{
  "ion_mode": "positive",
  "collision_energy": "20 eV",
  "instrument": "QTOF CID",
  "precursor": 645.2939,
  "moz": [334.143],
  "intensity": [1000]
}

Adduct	[2M+Na]+
Neutral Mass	311.1521
Formula	C19H21NO3
